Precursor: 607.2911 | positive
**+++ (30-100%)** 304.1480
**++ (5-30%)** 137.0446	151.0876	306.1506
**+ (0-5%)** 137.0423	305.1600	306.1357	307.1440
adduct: [2M+H]+
neutral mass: 303.1405
formula: C16H21N3OS
fragments: 304.1480 C16H22N3OS+, 151.0876 C8H11N2O+
smiles: CSc1ccc(CNC(=O)c2c(C)n[nH]c2C(C)C)cc1
name: 3-methyl-N-{[4-(methylsulfanyl)phenyl]methyl}-5-(propan-2-yl)-1H-pyrazole-4-carboxamide
instrument: Bruker timsTOF Pro 2
collision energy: 20 eV
ccs: 254.9
